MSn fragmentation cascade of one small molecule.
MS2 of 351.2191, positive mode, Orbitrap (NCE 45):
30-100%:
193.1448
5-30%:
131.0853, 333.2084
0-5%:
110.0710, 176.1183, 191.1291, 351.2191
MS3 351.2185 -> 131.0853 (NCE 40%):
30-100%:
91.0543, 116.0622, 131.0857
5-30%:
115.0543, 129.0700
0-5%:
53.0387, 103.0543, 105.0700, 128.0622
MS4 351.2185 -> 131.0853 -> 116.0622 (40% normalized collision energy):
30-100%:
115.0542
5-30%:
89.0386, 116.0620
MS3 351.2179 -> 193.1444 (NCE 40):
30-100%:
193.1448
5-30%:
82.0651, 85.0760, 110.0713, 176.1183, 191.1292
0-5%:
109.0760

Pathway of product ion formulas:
C21H27N4O+ -(C11H16N4O)-> C10H11+ -(CH3)-> C9H8+
C21H27N4O+ -(C11H10O)-> C10H17N4+
Q: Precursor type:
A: [M+H]+
Q: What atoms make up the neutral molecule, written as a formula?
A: C21H26N4O
Q: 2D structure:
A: O=C(Cc1ccc2c(c1)CCC2)N1CCC(c2nnc3n2CCC3)CC1
